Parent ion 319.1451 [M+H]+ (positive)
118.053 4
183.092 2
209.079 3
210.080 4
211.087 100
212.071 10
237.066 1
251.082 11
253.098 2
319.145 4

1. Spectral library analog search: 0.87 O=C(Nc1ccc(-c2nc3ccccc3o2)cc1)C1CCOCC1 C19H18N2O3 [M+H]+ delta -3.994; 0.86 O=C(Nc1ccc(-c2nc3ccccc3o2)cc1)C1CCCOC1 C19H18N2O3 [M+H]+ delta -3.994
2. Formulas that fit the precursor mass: C14H24Cl2N4 (+0.1 ppm), C13H18N8S (+1.0 ppm), C9H23FN4O5S (+1.6 ppm), C20H18N2O2 (+3.1 ppm), C9H20F2N4O6 (+8.6 ppm); 45 CHNOPSFCl formulas within 10 ppm
3. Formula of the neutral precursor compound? C20H18N2O2
4. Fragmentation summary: 251.082 C15H11N2O2+, 211.087 C13H11N2O+, 210.080 C13H10N2O+
5. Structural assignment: O=C(CC1C=CCC1)Nc1ccc(-c2nc3ccccc3o2)cc1
6. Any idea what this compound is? N-[4-(1,3-benzoxazol-2-yl)phenyl]-2-(cyclopent-2-en-1-yl)acetamide
7. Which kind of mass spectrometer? Bruker timsTOF Pro 2
8. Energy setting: 40 eV
9. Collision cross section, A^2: 184.7
